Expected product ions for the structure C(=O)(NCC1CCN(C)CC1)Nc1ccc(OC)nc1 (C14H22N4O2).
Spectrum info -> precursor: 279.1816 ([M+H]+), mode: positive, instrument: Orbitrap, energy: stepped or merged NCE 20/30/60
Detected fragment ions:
Large, >30%: m/z 112.1117; 151.0498
Medium, 5-30%: m/z 129.1384; 136.0264; 137.0342; 155.1175; 279.1817
Small, <5%: m/z 58.0649; 69.0695; 123.0549
